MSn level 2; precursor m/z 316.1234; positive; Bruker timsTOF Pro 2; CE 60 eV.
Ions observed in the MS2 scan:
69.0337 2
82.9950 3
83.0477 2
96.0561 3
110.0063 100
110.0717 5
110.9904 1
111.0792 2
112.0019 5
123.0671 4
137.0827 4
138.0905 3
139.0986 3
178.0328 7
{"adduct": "[M+H]+", "neutral_mass": "315.1154", "candidate_formulas": "C15H17N5OS (+2.4 ppm), C14H19ClFN3O2 (+3.6 ppm), C7H13F4N9O (-5.7 ppm), C10H17F4N5S (+6.5 ppm); 43 CHNOPSFCl formulas within 10 ppm", "formula": "C15H17N5OS", "precursor_ion": "C15H18N5OS+", "fragments": "178.0328 C9H8NOS+, 137.0827 C6H9N4+, 123.0671 C5H7N4+, 110.0717 C5H8N3+, 82.9950 C4H3S+", "rdbe": "10", "smiles": "Cc1oc(-c2ccsc2)nc1CN1CCn2c(C)nnc2C1"}
